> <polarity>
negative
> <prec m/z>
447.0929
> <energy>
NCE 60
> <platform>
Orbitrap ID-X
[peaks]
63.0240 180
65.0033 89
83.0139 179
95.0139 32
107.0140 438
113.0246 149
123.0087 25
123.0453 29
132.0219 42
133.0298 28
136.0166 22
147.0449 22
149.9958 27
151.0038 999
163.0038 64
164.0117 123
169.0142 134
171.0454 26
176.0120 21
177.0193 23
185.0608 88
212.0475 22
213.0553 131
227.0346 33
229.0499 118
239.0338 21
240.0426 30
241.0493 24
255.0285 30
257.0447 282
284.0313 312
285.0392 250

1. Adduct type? [M-H]-
2. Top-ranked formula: C21H20O11
3. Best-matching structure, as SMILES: O=c1c(OC2OC(CO)C(O)C(O)C2O)c(-c2ccc(O)cc2)oc2cc(O)cc(O)c12
